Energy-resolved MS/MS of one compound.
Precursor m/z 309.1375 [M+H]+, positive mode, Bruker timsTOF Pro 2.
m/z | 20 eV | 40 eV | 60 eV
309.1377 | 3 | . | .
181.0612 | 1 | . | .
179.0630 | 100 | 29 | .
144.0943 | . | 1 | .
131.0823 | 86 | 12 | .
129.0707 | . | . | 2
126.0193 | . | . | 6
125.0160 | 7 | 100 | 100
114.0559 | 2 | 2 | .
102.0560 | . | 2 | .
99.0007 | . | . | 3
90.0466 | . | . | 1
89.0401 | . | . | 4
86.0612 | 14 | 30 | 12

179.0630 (C11H12Cl+) is most intense at low collision energy but is overtaken by 125.0160 (C7H6Cl+) at high collision energy.
{"formula": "C16H21ClN2O2", "smiles": "O=C(NC1(c2ccc(Cl)cc2)CCCC1)C1CNCCO1"}
